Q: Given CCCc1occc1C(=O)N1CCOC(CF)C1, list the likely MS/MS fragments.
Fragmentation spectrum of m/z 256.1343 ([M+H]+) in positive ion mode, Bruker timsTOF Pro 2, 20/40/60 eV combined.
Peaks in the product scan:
mz,intensity,formula
77.039,3,C6H5+
79.055,8,C6H7+
80.026,4,C5H4O+
81.034,4,C5H5O+
81.070,7,C6H9+
91.055,9,C7H7+
108.021,4,C6H4O2+
109.029,11,C6H5O2+
109.065,4,C7H9O+
137.060,100,C8H9O2+
146.061,3,C6H9FNO2+
256.135,25,C13H19FNO3+
CCS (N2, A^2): 154.5
